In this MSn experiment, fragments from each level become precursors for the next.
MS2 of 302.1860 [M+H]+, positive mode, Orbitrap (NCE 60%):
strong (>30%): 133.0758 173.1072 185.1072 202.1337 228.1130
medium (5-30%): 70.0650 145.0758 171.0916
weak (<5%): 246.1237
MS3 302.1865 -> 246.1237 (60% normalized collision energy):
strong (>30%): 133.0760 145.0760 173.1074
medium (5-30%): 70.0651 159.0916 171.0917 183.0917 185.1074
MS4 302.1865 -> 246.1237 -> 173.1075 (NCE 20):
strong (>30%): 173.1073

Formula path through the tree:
C17H24N3O2+ -(C4H8)-> C13H16N3O2+ -(C2H3NO2)-> C11H13N2+
Give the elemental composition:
C17H23N3O2
Q: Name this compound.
tert-butyl 3-(1-methyl-1H-1,3-benzodiazol-2-yl)pyrrolidine-1-carboxylate
What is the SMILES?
Cn1c(C2CCN(C(=O)OC(C)(C)C)C2)nc2ccccc21
